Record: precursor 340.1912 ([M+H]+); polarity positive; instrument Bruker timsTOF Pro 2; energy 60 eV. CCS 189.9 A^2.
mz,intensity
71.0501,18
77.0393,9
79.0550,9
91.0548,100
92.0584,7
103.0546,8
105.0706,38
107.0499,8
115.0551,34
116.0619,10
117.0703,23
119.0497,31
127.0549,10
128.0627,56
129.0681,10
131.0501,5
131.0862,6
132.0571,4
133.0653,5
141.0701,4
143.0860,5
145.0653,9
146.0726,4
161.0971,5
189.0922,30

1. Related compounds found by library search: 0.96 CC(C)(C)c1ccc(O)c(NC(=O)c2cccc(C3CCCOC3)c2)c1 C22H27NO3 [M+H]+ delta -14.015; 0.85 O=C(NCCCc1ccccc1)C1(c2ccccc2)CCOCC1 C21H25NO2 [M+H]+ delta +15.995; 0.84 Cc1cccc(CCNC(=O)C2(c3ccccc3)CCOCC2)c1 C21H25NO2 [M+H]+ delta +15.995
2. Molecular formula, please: C21H25NO3
3. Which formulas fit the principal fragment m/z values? 128.0627 C10H8+, 119.0497 C8H7O+, 115.0551 C9H7+, 105.0706 C8H9+, 91.0548 C7H7+
4. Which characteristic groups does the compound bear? amide, phenol, benzene ring
5. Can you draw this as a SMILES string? CC(C)c1ccc(O)c(NC(=O)c2cccc(C3CCCOC3)c2)c1
6. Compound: N-[2-hydroxy-5-(propan-2-yl)phenyl]-3-(oxan-3-yl)benzamide
